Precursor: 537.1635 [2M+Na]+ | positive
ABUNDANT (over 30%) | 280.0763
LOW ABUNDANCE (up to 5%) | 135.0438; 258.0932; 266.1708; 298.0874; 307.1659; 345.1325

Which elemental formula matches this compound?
C12H13F2NO3
What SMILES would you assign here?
COc1cccc(C(=O)N2CC(OC(F)F)C2)c1
Instrument:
Bruker timsTOF Pro 2
Collision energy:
20/40/60 eV combined
Collision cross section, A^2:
232.8
